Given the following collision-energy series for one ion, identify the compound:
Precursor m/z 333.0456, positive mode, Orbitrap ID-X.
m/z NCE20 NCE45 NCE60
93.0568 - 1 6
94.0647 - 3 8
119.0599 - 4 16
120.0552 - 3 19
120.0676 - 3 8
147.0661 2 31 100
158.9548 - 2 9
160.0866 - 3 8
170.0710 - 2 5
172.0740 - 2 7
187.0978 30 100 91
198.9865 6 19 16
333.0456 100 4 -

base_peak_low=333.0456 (C13H14BrN6+); base_peak_high=147.0661 (C7H7N4+)
adduct: [M+H]+
fragments: 198.9865 C7H8BrN2+; 187.0978 C10H11N4+; 147.0661 C7H7N4+; 120.0552 C6H6N3+; 119.0599 C7H7N2+
formula: C13H13BrN6
smiles: Brc1cnn(CC2CN(c3nccn4nccc34)C2)c1
